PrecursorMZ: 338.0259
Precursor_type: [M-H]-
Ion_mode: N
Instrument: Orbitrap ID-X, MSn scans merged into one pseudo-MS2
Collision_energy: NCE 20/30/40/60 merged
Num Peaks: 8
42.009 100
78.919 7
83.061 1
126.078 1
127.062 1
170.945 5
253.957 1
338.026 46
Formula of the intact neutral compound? C12H14BrN5O2
Formula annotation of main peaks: 170.945 C6H4BrO-, 78.919 Br-
Determine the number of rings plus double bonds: 8
Inferred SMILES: CCCn1nnnc1NC(=O)COc1ccc(Br)cc1
